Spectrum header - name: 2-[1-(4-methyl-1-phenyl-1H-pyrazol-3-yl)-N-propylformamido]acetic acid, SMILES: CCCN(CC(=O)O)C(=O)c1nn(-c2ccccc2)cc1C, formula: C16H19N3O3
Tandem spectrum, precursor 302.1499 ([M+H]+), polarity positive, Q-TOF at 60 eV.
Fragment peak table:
- Large: 103.056	122.025	77.040
- Medium: 104.051	102.068
- Small: 137.072
